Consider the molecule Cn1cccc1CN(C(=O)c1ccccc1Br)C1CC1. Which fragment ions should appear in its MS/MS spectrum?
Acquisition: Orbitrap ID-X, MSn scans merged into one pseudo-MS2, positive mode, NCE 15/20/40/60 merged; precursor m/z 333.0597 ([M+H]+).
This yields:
- HIGH [over 30%]: 94.0649 [C6H8N+]
- MID [5 to 30%]: 42.0338 53.0385 [C4H5+] 93.0571 [C6H7N+] 182.9437 [C7H4BrO+]
- LOW [up to 5%]: 41.0386 [C3H5+] 51.0228 [C4H3+] 65.0384 [C5H5+] 67.0540 76.0306 [C6H4+] 182.9550
